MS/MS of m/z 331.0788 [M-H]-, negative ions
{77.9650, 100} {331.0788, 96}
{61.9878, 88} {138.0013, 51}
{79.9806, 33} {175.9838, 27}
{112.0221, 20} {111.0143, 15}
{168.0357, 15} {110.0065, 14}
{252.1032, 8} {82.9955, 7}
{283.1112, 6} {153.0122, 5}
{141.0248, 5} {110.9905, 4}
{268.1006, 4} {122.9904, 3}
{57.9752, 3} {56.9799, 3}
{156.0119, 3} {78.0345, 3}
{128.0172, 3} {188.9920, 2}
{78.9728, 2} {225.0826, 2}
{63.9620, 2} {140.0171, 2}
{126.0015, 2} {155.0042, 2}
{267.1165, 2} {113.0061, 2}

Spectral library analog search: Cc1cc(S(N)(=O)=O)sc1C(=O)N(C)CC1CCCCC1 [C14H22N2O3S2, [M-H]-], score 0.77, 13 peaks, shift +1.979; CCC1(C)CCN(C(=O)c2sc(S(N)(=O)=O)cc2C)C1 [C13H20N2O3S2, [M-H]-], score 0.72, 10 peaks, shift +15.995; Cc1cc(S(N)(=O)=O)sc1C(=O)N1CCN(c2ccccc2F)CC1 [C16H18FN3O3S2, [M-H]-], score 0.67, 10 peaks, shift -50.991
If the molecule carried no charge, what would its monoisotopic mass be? 332.0864
Best-fit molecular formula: C13H20N2O4S2
Which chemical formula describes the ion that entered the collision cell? C13H19N2O4S2-
What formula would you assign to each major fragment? 175.9838 C5H6NO2S2-; 122.9904 C6H3OS-; 79.9806 H2NO2S-; 77.9650 NO2S-
Can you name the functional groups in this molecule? amide, sulfonamide, thiophene
Propose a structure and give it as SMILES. Cc1cc(S(N)(=O)=O)sc1C(=O)N(C)CC1CCCOC1
What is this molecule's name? N,3-dimethyl-N-[(oxan-3-yl)methyl]-5-sulfamoylthiophene-2-carboxamide
MS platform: Orbitrap ID-X
Energy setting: 45% (normalized)
